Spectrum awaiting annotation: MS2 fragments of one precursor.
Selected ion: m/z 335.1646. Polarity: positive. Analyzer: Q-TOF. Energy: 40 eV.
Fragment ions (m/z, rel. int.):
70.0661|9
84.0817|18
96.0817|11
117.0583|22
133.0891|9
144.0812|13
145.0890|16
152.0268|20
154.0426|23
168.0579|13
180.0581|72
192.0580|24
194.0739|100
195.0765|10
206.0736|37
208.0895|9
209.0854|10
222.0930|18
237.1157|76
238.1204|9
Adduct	[M+H]+
Formula	C17H23ClN4O
Smiles	CCc1nnc(CN2CCCN(c3cccc(Cl)c3C)CC2)o1
